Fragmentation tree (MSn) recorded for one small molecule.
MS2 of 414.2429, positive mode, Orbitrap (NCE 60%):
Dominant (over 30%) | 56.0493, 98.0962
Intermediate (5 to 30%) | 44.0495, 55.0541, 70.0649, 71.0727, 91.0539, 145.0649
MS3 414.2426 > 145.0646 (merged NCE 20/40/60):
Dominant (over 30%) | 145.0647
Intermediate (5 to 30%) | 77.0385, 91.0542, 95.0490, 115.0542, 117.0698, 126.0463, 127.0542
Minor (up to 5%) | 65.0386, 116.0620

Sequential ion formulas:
C28H32NO2+ -(C18H23NO)-> C10H9O+
{"adduct": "[M+H]+", "formula": "C28H31NO2", "smiles": "C1CCCN1CCOc1ccc(C2c3ccc(O)cc3CCC2c2ccccc2)cc1", "name": "Lasofoxifene"}
